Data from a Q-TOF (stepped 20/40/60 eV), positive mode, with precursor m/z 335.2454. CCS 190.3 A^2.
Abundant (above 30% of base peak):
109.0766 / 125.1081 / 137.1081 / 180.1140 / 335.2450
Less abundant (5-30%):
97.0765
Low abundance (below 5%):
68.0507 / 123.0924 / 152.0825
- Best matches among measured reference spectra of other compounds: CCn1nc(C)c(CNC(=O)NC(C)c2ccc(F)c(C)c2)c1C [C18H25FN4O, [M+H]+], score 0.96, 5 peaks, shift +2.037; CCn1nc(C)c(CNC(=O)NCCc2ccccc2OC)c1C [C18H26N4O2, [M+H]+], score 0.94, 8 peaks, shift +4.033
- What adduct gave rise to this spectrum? [M+H]+
- Theoretical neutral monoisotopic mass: 334.2369
- Possible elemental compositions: C11H30N10S (+1.7 ppm), C17H35ClN2O2 (-1.7 ppm), C18H30N4O2 (+3.7 ppm), C13H31ClN8 (+6.3 ppm); 12 CHNOPSFCl formulas within 10 ppm
- Composition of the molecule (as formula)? C18H30N4O2
- Elucidated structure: CCOC1CC(NC(=O)NCc2c(C)nn(CC)c2C)C12CCC2
